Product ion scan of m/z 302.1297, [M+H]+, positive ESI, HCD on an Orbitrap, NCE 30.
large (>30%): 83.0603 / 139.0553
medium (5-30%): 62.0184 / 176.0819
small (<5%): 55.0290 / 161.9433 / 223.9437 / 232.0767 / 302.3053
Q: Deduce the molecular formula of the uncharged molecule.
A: C16H16FN3O2
Q: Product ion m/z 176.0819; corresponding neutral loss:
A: C7H7FO
Q: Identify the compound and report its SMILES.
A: CCc1noc(-c2cccn2Cc2ccc(OC)c(F)c2)n1
Q: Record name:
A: 3-ETHYL-5-{1-[(3-FLUORO-4-METHOXYPHENYL)METHYL]-1H-PYRROL-2-YL}-1,2,4-OXADIAZOLE
